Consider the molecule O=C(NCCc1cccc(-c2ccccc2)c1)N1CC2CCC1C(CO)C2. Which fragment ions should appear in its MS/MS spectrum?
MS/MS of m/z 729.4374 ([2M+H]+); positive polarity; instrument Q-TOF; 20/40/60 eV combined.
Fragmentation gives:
m/z интенсивность
365.2234 1.00
168.1022 0.10
150.0920 0.05
107.0852 0.02
142.1237 0.02
Ion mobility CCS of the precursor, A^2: 261.3
